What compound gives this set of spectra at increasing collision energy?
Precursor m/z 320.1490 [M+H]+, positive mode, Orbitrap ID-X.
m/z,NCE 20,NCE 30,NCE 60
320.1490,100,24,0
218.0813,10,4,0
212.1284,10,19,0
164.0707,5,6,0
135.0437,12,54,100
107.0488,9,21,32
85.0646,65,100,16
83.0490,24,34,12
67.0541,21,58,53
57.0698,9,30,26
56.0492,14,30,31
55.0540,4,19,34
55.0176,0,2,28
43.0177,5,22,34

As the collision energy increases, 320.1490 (C17H22NO5+) gives way to 135.0437 (C8H7O2+) as the dominant ion.
Formula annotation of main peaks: 212.1284 C11H18NO3+; 135.0437 C8H7O2+; 107.0488 C7H7O+; 85.0646 C5H9O+; 83.0490 C5H7O+; 67.0541 C5H7+; 57.0698 C4H9+; 56.0492 C3H6N+. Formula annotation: C17H21NO5. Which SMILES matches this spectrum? O=C(C1COc2ccccc2O1)N1CC(OCC2CCOC2)C1.
